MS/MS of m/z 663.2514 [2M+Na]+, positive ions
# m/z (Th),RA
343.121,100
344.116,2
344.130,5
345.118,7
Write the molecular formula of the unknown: C15H20N4O2S
Instrument: Bruker timsTOF Pro 2
Collision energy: 20 eV
CCS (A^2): 251.5
